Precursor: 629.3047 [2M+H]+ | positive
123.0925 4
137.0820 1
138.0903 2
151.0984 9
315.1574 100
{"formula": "C15H18N6O2", "fragments": "315.1574 C15H19N6O2+; 151.0984 C7H11N4+; 123.0925 C7H11N2+", "smiles": "Cc1oc(NC(=O)CN2CCn3c(C)nnc3C2)c(C#N)c1C", "instrument": "Bruker timsTOF Pro 2", "collision_energy": "stepped 20/40/60 eV", "ccs": "240.3"}
